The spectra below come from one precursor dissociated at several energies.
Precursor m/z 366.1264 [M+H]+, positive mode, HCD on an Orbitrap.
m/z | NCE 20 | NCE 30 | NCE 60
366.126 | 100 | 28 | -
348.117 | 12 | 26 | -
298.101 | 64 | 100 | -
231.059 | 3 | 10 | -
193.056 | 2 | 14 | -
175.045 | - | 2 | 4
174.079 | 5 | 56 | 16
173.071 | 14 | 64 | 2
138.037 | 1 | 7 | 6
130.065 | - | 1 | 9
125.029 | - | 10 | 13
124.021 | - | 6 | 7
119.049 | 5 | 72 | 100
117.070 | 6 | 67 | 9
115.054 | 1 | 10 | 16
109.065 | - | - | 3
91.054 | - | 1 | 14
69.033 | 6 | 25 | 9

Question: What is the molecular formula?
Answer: C20H19N3O2S
Question: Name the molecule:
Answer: N-[4-({[5-(2-METHYLPHENYL)-1,3,4-OXADIAZOL-2-YL]METHYL}SULFANYL)PHENYL]CYCLOPROPANECARBOXAMIDE
Question: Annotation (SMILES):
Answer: Cc1ccccc1-c1nnc(CSc2ccc(NC(=O)C3CC3)cc2)o1
